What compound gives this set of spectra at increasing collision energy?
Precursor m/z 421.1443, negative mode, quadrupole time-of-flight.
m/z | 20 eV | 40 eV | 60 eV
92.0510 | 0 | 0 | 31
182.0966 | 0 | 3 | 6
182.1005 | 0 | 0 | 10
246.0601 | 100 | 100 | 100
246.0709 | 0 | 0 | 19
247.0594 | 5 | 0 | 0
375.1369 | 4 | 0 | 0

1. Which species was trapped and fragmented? [M+HCOO]-
2. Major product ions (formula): 246.0601 C13H12NO2S-; 92.0510 C6H6N-
3. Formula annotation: C19H24N2O4S
4. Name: N-(2-hydroxypropyl)-3-(N-phenyl-4-methylbenzenesulfonamido)propanamide
5. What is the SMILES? Cc1ccc(S(=O)(=O)N(CCC(=O)NCC(C)O)c2ccccc2)cc1
